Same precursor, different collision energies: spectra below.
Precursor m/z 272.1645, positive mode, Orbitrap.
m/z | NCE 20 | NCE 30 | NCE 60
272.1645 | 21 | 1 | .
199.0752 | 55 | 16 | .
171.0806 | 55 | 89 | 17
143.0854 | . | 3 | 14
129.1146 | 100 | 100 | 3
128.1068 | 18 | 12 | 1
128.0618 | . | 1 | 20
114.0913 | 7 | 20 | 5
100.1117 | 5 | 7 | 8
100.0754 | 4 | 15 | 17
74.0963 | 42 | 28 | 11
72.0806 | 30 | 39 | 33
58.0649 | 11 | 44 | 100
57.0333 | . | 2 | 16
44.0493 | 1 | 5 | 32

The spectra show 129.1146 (C7H15NO+) as the strongest signal at low energy, with 58.0649 (C3H8N+) taking its place at high energy.
What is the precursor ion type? [M+H]+. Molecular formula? C17H21NO2. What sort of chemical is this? Benzenoids > Naphthalenes. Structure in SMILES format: c1ccc2ccccc2c1OC(C)C(=O)N(CC)CC. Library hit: Napropamide.
